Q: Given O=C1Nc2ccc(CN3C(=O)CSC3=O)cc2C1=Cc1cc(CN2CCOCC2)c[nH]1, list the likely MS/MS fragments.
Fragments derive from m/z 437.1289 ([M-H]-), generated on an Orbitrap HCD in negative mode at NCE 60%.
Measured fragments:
strong (>30%): 115.981 [C3H2NO2S-] 233.071 234.079
medium (5-30%): 41.998 [CNO-] 235.087 320.139 [C19H18N3O2-]
